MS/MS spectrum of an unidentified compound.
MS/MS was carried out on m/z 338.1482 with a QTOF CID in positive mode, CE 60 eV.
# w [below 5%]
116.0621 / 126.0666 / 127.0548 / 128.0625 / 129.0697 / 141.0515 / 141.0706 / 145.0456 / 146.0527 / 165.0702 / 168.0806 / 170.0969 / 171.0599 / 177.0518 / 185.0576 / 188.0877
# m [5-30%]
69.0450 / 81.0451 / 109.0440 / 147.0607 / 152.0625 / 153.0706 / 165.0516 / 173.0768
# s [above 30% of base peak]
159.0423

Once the [M+H]+ adduct is accounted for, M = 338.1482 - 1.0073 = 337.1409 Da.
Accurate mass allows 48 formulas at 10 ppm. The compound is C17H18F3N3O (+2.2 ppm, 9 rings plus double bonds).
Which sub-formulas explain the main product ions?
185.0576 C10H8F3+, loss of C7H11N3O
171.0599 C12H8F+, loss of C5H11F2N3O
159.0423 C8H6F3+, loss of C9H13N3O
147.0607 C10H8F+, loss of C7H11F2N3O
126.0666 C5H8N3O+, loss of C12H11F3
109.0440 C7H6F+, loss of C10H13F2N3O
81.0451 C4H5N2+, loss of C13H14F3NO
69.0450 C3H5N2+, loss of C14H14F3NO
The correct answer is 2-(1H-imidazol-1-yl)-N-{2-[2-(trifluoromethyl)phenyl]cyclopentyl}acetamide, C17H18F3N3O, SMILES O=C(Cn1ccnc1)NC1CCCC1c1ccccc1C(F)(F)F.
